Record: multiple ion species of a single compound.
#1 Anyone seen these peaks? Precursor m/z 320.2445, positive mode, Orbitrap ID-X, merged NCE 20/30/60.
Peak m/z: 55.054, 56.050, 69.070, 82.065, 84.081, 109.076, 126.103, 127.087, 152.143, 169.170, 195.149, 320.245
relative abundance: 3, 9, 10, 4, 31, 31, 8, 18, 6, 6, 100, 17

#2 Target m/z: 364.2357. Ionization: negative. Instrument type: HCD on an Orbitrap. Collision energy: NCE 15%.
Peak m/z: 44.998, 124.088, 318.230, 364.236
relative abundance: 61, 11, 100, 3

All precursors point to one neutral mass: 319.2372 from 320.2445 as [M+H]+, 319.2375 from 364.2357 as [M+HCOO]-.
- What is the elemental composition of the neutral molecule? C17H29N5O
- Which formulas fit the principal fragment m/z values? from the [M+HCOO]- precursor, 318.230 C17H28N5O-, 124.088 C6H10N3-
- Enter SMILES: CCc1cc(CNC(=O)NC2CCN(C3CCCC3)CC2)[nH]n1
